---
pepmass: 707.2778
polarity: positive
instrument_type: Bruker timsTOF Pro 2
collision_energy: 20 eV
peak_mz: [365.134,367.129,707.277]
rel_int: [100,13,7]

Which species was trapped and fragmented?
[2M+Na]+
Elemental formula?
C16H26N2O2S2
What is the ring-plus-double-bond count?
5
